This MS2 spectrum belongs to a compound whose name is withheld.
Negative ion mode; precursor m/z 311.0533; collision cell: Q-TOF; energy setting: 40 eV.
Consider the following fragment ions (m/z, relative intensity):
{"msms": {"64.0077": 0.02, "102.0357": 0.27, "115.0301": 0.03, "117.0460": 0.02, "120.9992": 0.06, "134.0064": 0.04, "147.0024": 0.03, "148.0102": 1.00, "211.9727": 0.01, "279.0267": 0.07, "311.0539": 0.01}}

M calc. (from [M-H]-): 311.0533 + 1.0073 = 312.0606 Da
At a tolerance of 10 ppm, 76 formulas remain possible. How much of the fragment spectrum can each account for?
C13H16N2O3S2 +1.1 ppm, 100%
C9H12F3N4O3P +2.1 ppm, 100%
C8H11F3N6O2S -3.4 ppm, 100%
C13H11ClF2N4O +5.2 ppm, 100%
Although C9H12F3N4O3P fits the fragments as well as C13H16N2O3S2 does, the formula is C13H16N2O3S2 (+1.1 ppm, RDBE 7).
The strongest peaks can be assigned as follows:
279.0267 C12H11N2O2S2-, loss of methanol (CH4O)
148.0102 C7H4N2S-, loss of C6H11O3S
134.0064 C7H4NS-, loss of C6H11NO3S
ID: COC(CS(=O)(=O)Nc1nsc2ccccc12)C1CC1  FORMULA: C13H16N2O3S2
